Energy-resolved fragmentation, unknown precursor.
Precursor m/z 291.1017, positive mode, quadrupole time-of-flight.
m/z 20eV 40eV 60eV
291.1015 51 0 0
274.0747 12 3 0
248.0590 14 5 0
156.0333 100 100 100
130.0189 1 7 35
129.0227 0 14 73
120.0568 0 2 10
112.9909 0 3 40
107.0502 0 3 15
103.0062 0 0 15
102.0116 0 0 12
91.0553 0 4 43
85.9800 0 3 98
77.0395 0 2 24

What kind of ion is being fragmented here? [M+H]+. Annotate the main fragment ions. 274.0747 C14H13ClN3O+; 248.0590 C12H11ClN3O+; 156.0333 C6H7ClN3+; 130.0189 C4H5ClN3+; 112.9909 C4H2ClN2+; 107.0502 C7H7O+; 91.0553 C7H7+; 77.0395 C6H5+. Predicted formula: C14H15ClN4O. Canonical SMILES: Oc1ccc(C2CN(c3ncncc3Cl)CCN2)cc1.
